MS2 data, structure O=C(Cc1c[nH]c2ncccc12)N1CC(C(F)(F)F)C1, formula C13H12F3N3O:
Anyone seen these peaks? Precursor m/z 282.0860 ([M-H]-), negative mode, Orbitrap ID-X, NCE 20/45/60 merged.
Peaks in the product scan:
41.9980 208 CNO-
64.0186 32 C4H2N-
84.0249 97 C4H3FN-
112.0199 26 C5H3FNO-
129.0452 27 C8H5N2-
131.0608 65 C8H7N2-
143.0607 38 C9H7N2-
147.0556 57
158.0478 41 C9H6N2O-
158.0722 20 C9H8N3-
186.0665 28 C10H8N3O-
282.0858 999 C13H11F3N3O-
